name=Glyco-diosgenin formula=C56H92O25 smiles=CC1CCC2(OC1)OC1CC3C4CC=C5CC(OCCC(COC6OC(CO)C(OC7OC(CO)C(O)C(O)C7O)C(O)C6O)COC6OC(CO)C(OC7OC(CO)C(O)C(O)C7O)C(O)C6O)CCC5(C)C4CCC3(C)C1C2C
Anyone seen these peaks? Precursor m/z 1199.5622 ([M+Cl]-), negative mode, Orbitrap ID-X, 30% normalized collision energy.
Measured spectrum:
m/z 89.024; 100% C3H5O3- / 113.024; 92% C5H5O3- / 119.034; 94% C4H7O4-.
